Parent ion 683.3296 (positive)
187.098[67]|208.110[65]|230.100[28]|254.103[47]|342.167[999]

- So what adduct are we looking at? [2M+H]+
- What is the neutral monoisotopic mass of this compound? 341.1600
- Chemical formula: C16H19N7O2
- Top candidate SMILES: Cn1c(N2CCC(Nc3ncnn4cccc34)C2)cc(=O)n(C)c1=O
- Instrument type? Bruker timsTOF Pro 2
- Which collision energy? 20/40/60 eV combined
- CCS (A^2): 235.3
